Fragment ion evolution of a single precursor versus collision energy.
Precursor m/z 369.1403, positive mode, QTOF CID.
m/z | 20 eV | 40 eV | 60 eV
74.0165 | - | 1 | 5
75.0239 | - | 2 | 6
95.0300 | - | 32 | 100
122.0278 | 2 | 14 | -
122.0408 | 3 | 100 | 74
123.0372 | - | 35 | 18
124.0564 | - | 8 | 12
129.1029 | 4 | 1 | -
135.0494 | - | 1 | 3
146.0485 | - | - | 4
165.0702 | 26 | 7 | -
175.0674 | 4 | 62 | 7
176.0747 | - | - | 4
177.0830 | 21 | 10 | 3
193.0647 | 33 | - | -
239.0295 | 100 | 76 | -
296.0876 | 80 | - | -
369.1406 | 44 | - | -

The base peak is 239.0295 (C10H8FN2O2S+) when the collision energy is low and 95.0300 (C6H4F+) when it is high.
PRECURSOR_TYPE: [M+H]+
What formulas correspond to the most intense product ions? 296.0876 C13H15FN3O2S+, 239.0295 C10H8FN2O2S+, 177.0830 C10H10FN2+, 175.0674 C10H8FN2+, 122.0278 C3H8NO2S+, 95.0300 C6H4F+
Deduce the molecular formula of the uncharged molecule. C16H21FN4O3S
Structure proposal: CCNC(=O)CN(CC)S(=O)(=O)c1cnn(-c2ccc(F)cc2)c1C
